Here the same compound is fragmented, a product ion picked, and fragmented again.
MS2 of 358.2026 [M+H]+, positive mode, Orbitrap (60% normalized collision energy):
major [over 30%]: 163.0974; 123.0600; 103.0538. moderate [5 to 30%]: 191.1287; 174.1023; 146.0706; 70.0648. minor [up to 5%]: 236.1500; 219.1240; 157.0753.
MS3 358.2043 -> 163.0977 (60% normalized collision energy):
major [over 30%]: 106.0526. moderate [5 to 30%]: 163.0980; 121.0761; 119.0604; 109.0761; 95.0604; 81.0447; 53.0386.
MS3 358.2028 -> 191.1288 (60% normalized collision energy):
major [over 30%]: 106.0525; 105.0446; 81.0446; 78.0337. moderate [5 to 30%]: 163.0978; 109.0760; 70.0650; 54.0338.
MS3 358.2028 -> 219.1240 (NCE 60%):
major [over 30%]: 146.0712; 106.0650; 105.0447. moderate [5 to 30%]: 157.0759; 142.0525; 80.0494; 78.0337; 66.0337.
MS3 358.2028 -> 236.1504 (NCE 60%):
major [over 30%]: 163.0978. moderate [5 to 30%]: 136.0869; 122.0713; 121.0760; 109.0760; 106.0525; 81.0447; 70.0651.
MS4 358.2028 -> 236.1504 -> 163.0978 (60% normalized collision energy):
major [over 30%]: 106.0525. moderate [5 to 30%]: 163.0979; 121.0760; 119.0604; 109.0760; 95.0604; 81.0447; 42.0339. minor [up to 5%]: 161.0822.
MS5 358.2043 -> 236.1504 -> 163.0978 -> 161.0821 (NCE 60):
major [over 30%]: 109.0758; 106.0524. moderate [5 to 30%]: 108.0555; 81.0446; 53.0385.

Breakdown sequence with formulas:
C19H25FN5O+ -(C11H14FNO)-> C8H11N4+
C19H25FN5O+ -(C9H10FNO)-> C10H15N4+
C19H25FN5O+ -(C8H10FN)-> C11H15N4O+
C19H25FN5O+ -(C8H7F)-> C11H18N5O+ -(C3H7NO)-> C8H11N4+ -(H2)-> C8H9N4+
Which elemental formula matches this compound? C19H24FN5O. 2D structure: Cc1nc(C(N)=O)nc(N2CCC(NC(C)c3ccccc3F)C2)c1C.
